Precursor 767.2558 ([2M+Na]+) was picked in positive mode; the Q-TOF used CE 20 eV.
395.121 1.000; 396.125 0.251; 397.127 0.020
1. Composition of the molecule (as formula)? C19H20N2O6
2. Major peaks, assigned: 395.121 C19H20N2NaO6+
